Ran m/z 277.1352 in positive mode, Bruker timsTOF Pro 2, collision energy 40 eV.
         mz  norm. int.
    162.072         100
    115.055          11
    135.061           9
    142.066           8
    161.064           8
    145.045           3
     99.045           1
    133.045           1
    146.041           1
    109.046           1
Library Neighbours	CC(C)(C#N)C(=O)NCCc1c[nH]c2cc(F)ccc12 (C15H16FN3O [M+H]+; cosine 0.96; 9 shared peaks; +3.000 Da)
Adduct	[M+H]+
Candidate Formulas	C15H17FN2O2 (+1.9 ppm), C18H16N2O (+6.0 ppm), C15H20N2OS (-6.2 ppm); 18 CHNOPSFCl formulas within 10 ppm
Formula	C15H17FN2O2
Precursor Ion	C15H18FN2O2+
Fragments	162.072 C10H9FN+; 161.064 C10H8FN+; 145.045 C10H6F+
Smiles	O=C(NCCc1c[nH]c2cc(F)ccc12)C1CCOC1
